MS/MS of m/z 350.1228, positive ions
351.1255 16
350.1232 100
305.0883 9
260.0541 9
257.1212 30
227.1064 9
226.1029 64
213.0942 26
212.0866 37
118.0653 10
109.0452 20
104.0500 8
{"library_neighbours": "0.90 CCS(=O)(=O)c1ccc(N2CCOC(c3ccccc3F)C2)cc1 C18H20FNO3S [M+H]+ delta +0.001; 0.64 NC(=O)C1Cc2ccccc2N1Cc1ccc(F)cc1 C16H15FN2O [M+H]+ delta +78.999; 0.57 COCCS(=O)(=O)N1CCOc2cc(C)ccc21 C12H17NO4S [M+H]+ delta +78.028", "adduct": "[M+H]+", "formula": "C18H20FNO3S", "precursor_ion": "C18H21FNO3S+", "diagnostic_ions": "109.0452 = fluorobenzyl", "groups": "sulfone; aniline nitrogen; benzene ring; morpholine; aryl fluoride", "smiles": "c1cc(N2CCOC(c3cccc(F)c3)C2)ccc1S(=O)(=O)CC", "instrument": "Bruker timsTOF Pro 2", "collision_energy": "stepped 20/40/60 eV", "ccs": "191.0"}
